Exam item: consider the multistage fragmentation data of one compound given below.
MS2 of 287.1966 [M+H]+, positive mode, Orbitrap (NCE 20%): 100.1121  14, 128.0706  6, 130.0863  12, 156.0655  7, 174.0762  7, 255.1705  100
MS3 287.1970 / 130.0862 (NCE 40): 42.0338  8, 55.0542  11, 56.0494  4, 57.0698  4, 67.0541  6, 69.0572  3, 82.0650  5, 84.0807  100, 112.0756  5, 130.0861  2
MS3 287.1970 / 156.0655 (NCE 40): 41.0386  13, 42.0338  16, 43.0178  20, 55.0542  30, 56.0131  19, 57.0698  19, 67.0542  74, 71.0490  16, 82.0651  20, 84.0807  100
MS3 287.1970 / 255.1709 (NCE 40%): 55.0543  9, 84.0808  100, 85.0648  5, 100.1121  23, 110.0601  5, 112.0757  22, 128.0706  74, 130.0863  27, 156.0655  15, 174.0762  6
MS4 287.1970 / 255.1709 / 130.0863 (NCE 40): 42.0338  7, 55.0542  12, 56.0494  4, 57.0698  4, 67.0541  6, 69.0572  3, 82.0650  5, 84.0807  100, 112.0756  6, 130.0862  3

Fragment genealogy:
C14H27N2O4+, minus C8H15NO2 gives C6H12NO2+
C14H27N2O4+, minus C7H17NO gives C7H10NO3+
C14H27N2O4+, minus CH4O gives C13H23N2O3+, minus C7H11NO gives C6H12NO2+
Provide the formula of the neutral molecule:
C14H26N2O4
What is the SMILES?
CCC(CC)(CNC(=O)N1CCC(C)(C(=O)O)C1)OC
